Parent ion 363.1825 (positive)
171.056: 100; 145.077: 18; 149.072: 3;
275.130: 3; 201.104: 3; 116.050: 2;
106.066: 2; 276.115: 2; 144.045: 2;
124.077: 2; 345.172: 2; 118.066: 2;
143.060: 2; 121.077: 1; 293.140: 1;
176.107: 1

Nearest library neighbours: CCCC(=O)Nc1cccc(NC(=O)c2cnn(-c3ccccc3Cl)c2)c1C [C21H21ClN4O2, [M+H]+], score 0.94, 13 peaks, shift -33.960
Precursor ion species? [M+H]+
Exact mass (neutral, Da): 362.1743
Elemental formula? C21H22N4O2
Can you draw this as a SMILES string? CCCC(=O)Nc1cccc(NC(=O)c2cnn(-c3ccccc3)c2)c1C
Instrument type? Bruker timsTOF Pro 2
Energy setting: 40 eV
Collision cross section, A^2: 203.3
